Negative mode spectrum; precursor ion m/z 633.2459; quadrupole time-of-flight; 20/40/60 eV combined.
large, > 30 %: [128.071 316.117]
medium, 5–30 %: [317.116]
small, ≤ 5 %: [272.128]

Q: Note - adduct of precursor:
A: [2M-H]-
Q: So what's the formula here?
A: C17H19NO5
Q: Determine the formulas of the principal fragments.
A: 316.117 C17H18NO5-, 128.071 C6H10NO2-
Q: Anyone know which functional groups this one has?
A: carboxylic acid, amide, methoxy, benzene ring, piperidine, furan
Q: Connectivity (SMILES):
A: c12ccc(OC)cc1occ2CC(=O)N1CCCCC1C(=O)O
